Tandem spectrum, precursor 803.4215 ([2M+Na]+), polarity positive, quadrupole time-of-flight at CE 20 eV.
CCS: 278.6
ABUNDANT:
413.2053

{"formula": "C21H30N2O5", "fragments": "413.2053 C21H30N2NaO5+"}
